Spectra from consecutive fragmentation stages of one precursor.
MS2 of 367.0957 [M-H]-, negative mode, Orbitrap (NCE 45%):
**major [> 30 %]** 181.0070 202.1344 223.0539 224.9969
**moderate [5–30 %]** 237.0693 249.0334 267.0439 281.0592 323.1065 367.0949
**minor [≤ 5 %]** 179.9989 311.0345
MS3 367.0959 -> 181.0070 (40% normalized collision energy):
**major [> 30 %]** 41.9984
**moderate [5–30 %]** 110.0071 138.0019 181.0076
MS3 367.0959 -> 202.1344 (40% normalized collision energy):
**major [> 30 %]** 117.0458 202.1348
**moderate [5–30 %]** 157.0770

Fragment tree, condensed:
C16H19N2O6S- -(C9H14O4)-> C7H5N2O2S-
{"formula": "C16H20N2O6S", "smiles": "Cc1c(C(=O)O)sc2[nH]c(=O)n(C(C)(C)C(=O)OC(C)(C)C)c(=O)c12"}
